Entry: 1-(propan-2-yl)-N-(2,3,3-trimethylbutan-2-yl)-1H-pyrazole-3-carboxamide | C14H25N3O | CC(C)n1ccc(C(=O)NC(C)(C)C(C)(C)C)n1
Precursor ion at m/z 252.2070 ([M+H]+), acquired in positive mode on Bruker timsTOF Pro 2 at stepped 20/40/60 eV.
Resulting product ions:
abundant (over 30%)	137.072 [C7H9N2O+]	95.024 [C4H3N2O+]	154.098 [C7H12N3O+]
CCS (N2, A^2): 163.5
